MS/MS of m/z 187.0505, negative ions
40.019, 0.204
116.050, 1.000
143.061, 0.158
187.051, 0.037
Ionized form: [M-H]-. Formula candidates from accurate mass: C5H9ClN6 (+0.3 ppm), C7H12ClF3 (-1.0 ppm), C5H8F4N2O (+2.7 ppm), C10H8N2O2 (-4.3 ppm). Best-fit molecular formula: C10H8N2O2. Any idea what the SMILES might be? O=C(O)c1ccccc1-n1cccn1. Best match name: 2-(1H-pyrazol-1-yl)benzoic acid. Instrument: Orbitrap ID-X, MSn scans merged into one pseudo-MS2. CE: merged NCE 15/20/40/60.
